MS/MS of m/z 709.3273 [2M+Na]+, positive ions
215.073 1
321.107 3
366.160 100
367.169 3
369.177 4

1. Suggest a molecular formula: C19H22FN3O2
2. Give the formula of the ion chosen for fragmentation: C38H44F2N6NaO4+
3. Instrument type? Bruker timsTOF Pro 2
4. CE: 40 eV
5. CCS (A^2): 263.0
